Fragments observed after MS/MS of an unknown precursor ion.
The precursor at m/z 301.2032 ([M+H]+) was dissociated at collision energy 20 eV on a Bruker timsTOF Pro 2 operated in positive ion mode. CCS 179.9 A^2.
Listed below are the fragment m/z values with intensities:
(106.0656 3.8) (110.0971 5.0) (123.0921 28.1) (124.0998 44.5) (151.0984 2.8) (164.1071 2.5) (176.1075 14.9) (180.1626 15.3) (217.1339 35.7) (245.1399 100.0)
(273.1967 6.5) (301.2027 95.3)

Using [M+H]+, the arithmetic 301.2032 - 1.0073 gives 300.1959 Da for M.
Candidates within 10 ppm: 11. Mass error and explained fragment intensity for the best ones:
C14H25FN4O2 -0.8 ppm, 42%
C9H26ClFN8 +2.1 ppm, 67%
C17H24N4O +3.0 ppm, 100%
Looks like C17H24N4O is the answer: fragments fit, +3.0 ppm, RDBE 8.
Assigned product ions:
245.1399 C13H17N4O+, loss of butene (C4H8)
176.1075 C11H14NO+, loss of C6H11N3
123.0921 C7H11N2+, loss of C10H14N2O
106.0656 C7H8N+, loss of C10H17N3O
Verdict: CC(C)(C)n1cc(CN2CCC(Oc3ccccc3)C2)nn1 (formula C17H24N4O).
